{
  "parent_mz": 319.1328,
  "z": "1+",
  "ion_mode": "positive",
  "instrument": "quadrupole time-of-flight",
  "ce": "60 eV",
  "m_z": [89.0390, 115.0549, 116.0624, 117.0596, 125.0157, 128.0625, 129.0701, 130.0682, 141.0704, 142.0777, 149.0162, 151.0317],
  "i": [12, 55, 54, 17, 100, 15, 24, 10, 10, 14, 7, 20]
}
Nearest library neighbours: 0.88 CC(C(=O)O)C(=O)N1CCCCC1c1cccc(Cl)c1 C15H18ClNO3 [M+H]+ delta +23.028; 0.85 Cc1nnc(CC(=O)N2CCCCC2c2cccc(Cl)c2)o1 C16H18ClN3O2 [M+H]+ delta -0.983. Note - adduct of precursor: [M+H]+. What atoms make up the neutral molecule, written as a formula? C16H19ClN4O. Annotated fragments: 151.0317 C9H8Cl+; 129.0701 C10H9+; 125.0157 C7H6Cl+; 116.0624 C9H8+; 115.0549 C9H7+. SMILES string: CCn1nncc1C(=O)N1CCCCC1c1cccc(Cl)c1.
